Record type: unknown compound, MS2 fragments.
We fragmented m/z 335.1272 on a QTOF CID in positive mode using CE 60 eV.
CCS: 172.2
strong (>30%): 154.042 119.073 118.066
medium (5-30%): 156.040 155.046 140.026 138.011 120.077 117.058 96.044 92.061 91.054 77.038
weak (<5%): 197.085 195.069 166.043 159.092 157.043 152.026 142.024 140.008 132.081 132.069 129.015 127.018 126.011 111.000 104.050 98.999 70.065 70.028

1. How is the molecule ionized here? [M+H]+
2. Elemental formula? C16H19ClN4O2
3. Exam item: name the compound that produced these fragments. 4-(2-chlorophenyl)-N-[(3-methyl-1,2-oxazol-5-yl)methyl]piperazine-1-carboxamide
4. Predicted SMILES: Cc1cc(CNC(=O)N2CCN(c3ccccc3Cl)CC2)on1
